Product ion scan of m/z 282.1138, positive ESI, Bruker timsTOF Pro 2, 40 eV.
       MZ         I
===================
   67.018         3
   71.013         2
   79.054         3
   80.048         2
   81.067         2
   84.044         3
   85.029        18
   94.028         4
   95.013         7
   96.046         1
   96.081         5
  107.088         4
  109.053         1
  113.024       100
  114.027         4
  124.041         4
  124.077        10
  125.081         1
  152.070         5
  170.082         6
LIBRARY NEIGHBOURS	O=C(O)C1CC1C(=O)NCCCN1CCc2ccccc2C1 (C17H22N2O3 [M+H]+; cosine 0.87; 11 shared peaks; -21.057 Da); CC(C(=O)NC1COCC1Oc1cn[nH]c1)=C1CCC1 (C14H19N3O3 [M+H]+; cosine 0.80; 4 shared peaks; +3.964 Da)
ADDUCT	[M+H]+
NEUTRAL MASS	281.1063
CANDIDATE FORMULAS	C14H16FNO4 (+0.7 ppm), C9H20ClN5OS (-4.2 ppm), C8H17FN5O3P (+4.3 ppm), C12H15F4NO2 (+9.4 ppm); 26 CHNOPSFCl formulas within 10 ppm
FORMULA	C14H16FNO4
FRAGMENTS	152.070 C8H10NO2+, 96.081 C6H10N+, 95.013 C5H3O2+, 94.028 C5H4NO+, 85.029 C4H5O2+
SMILES	CC(CNC(=O)C1CC1C(=O)O)Oc1ccccc1F
